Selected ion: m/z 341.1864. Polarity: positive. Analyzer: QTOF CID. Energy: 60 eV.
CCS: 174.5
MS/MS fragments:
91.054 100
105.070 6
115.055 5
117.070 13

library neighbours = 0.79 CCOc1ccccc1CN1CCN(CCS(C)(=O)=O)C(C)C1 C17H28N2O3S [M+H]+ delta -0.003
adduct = [M+H]+
formula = C20H24N2O3
precursor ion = C20H25N2O3+
fragments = 117.070 C9H9+; 105.070 C8H9+; 91.054 C7H7+
name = 3-[1-(2,3-dihydro-1-benzofuran-3-yl)ethyl]-1-[(2S)-1-hydroxy-3-phenylpropan-2-yl]urea
smiles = CC(NC(=O)NC(CO)Cc1ccccc1)C1COc2ccccc21
